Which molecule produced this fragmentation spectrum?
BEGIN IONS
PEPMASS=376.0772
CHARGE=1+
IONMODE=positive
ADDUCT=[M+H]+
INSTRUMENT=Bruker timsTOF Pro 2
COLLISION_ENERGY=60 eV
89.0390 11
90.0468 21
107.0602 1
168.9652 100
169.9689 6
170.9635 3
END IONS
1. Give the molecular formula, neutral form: C16H18BrN5O
2. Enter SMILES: NC(=O)c1cncc(N2CCN(Cc3ccc(Br)cc3)CC2)n1
